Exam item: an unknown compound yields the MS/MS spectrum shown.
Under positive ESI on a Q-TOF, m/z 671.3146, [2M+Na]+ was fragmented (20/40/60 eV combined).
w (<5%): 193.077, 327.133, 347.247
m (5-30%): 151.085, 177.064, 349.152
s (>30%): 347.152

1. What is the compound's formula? C15H24N4O2S
2. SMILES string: CC(C)(C)c1csc(CNC(=O)NCC(=O)N2CCCC2)n1
